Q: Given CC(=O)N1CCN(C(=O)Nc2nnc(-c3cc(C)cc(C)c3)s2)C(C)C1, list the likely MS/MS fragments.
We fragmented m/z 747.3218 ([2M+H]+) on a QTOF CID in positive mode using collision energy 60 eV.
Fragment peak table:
86.0606:5[C4H8NO+] 100.0772:6[C5H10NO+] 101.1082:9[C5H13N2+] 126.0927:9[C7H12NO+] 127.0894:7 143.1186:99[C7H15N2O+] 232.0544:100[C11H10N3OS+]
CCS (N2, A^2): 262.1
